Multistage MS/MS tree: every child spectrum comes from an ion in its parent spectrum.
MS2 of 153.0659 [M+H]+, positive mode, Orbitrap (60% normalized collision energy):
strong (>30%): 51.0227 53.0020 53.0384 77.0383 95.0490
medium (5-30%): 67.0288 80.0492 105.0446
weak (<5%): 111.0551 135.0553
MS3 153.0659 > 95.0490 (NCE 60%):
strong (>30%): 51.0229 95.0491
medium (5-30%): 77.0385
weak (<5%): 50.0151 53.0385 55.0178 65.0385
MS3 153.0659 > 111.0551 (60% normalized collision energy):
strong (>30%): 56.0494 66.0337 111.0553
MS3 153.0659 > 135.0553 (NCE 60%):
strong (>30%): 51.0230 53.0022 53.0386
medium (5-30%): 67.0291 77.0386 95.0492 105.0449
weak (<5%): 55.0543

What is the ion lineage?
C7H9N2O2+ -(CH2N2O)-> C6H7O+
C7H9N2O2+ -(C2H2O)-> C5H7N2O+
C7H9N2O2+ -(H2O)-> C7H7N2O+
Formula: C7H8N2O2
Smiles: O=C(O)c1cc(C2CC2)[nH]n1
